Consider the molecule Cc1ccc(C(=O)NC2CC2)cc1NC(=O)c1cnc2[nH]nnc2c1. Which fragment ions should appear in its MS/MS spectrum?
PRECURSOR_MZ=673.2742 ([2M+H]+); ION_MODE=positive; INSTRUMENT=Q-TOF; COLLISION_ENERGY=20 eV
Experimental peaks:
# above 30% of base peak
337.1414 [C17H17N6O2+]
# 5-30%
280.0836 [C14H10N5O2+]
# below 5%
309.1345
